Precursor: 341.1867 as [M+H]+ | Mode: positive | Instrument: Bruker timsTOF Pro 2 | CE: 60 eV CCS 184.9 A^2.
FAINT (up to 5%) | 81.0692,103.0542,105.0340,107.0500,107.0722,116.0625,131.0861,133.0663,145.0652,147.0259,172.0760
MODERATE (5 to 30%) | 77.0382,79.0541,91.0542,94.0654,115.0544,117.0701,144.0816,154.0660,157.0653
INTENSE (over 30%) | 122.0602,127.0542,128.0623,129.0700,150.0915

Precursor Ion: C20H25N2O3+
Fragments: 150.0915 C9H12NO+; 129.0700 C10H9+; 128.0623 C10H8+; 127.0542 C10H7+; 122.0602 C7H8NO+
Diagnostic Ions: 91.0542 = benzyl/tropylium; 77.0382 = phenyl
Formula: C20H24N2O3
Groups: carboxylic acid; amide; benzene ring; pyrrolidine
Smiles: CCn1c(C)cc(C(=O)N2CC(C(=O)O)C(c3ccccc3)C2)c1C
